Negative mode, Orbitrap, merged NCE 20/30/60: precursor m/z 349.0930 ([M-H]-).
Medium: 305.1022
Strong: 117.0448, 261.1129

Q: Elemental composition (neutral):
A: C18H14N4O4
Q: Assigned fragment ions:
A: 305.1022 C17H13N4O2-, 261.1129 C16H13N4-
Q: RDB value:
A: 14
Q: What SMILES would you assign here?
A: O=C(O)c1cccc(Nc2ccnc(Nc3ccccc3C(=O)O)n2)c1
